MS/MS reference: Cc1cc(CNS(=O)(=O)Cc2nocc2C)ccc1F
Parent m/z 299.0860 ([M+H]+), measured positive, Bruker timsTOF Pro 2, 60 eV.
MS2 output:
77.0393 43
95.0289 4 C6H4F+
97.0449 12 C6H6F+
101.0378 3 C8H5+
102.0465 7 C8H6+
103.0546 35 C8H7+
121.0451 4 C8H6F+
123.0607 100 C8H8F+
